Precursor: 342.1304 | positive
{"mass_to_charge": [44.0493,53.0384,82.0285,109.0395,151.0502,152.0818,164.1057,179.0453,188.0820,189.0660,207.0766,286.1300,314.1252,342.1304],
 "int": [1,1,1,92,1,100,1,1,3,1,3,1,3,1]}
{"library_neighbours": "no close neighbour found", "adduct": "[M+H]+", "formula": "C15H15N7O3", "smiles": "Cn1cc(C(=O)NCCn2cc(-c3ccc(C(=O)O)cn3)nn2)cn1", "instrument": "Orbitrap ID-X", "collision_energy": "stepped or merged NCE 15/20/60"}
